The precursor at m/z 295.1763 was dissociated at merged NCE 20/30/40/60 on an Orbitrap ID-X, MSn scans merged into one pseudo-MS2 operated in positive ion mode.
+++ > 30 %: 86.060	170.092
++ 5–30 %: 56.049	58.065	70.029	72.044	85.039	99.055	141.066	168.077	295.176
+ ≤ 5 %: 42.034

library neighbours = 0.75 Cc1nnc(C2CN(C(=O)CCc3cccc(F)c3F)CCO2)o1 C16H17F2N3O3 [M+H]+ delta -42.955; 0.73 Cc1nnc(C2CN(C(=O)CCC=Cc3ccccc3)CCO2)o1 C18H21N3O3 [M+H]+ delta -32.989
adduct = [M+H]+
formula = C14H22N4O3
smiles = Cc1nnc(C2CN(C(=O)NCC3CCCC3)CCO2)o1
